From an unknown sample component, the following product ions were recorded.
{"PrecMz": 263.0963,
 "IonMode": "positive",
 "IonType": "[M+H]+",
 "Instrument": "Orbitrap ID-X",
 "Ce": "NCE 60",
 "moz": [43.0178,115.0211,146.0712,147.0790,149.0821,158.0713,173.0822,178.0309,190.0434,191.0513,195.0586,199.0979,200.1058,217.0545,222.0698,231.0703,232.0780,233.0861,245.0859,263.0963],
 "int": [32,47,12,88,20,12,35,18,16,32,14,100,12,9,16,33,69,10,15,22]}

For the [M+H]+ case the neutral comes to 263.0963 - 1.0073 = 262.0890 Da.
Accurate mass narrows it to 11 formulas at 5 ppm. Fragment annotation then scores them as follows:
C6H13F3N4O4 +0.5 ppm, 39%
C12H14N4OS +0.7 ppm, 100%
C7H9F3N8 -4.6 ppm, 45%
Checked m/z 232.0780 again - fits C11H12N4S+ under C12H14N4OS, nothing fits under C7H9F3N8.
Final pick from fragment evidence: C12H14N4OS, at +0.7 ppm, RDBE 8.
Observed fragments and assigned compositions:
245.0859 C12H13N4S+, loss of water (H2O)
232.0780 C11H12N4S+, loss of CH3O
231.0703 C11H11N4S+, loss of CH4O
200.1058 C11H12N4+, loss of CH3OS
199.0979 C11H11N4+, loss of CH4OS
178.0309 C7H6N4S+, loss of C5H9O
149.0821 C7H9N4+, loss of C5H6OS
115.0211 C5H7OS+, loss of C7H8N4
43.0178 C2H3O+, loss of C10H12N4S
Fragments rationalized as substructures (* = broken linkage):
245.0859 *CCC1=C(C)N2Cc3cnc(C)nc3N=C2S1
232.0780 *CC1=C(C)N2Cc3cnc(C)nc3N=C2S1
231.0703 *CC1=C(C)N2Cc3cnc(C)nc3N=C2S1
178.0309 *SC1=Nc2nc(C)ncc2CN1*
Name: Thiochrome; Formula: C12H14N4OS; SMILES: CC1=C(CCO)SC2=Nc3nc(C)ncc3CN21
Structural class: Organoheterocyclic compounds > Diazines > Pyrimidines and pyrimidine derivatives
